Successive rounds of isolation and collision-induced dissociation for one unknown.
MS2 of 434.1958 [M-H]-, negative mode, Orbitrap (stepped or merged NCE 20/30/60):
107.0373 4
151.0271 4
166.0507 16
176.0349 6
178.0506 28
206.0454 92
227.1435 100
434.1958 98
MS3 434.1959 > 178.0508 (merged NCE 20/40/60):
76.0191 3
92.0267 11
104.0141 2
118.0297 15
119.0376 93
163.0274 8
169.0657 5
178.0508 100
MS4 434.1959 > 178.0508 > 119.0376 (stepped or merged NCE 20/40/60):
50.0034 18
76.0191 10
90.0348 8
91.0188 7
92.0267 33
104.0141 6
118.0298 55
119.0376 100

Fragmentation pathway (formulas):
C26H28NO5- -(C17H20O2)-> C9H8NO3- -(C2H3O2)-> C7H5NO-
1. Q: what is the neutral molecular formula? C26H29NO5
2. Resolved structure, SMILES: COC(=O)c1ccc(O)c(NC(=O)COc2ccc(C34CC5CC(CC(C5)C3)C4)cc2)c1
